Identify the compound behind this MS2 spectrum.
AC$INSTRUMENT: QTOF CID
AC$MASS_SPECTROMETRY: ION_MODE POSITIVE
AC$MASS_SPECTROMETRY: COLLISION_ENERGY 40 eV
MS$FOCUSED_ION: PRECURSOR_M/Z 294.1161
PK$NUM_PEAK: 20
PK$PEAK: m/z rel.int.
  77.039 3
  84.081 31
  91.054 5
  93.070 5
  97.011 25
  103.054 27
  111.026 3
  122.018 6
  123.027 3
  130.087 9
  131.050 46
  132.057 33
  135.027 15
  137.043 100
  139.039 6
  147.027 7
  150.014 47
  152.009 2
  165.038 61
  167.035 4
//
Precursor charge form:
[M+H]+
Anyone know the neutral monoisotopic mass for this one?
293.1086
Ion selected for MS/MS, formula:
C15H20NO3S+
Identify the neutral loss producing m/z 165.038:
C6H11NO2
Proposed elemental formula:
C15H19NO3S
Which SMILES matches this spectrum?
Cc1ccsc1C1CC1C(=O)N1CCCCC1C(=O)O
